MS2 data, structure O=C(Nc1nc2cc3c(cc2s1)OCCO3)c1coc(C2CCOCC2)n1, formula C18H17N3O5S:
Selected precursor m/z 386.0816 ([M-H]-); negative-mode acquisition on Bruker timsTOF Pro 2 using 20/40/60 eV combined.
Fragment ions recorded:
strong [over 30%] | 386.0828 [C18H16N3O5S-] / 358.0527 [C16H12N3O5S-]
medium [5 to 30%] | 330.0563 [C15H12N3O4S-] / 303.0468 / 302.0614 [C14H12N3O3S-]
weak [up to 5%] | 216.9946 / 188.9996 / 301.0538 / 356.0713 [C17H14N3O4S-] / 273.0563 / 274.0655 [C13H12N3O2S-]
Collision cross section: 267.8
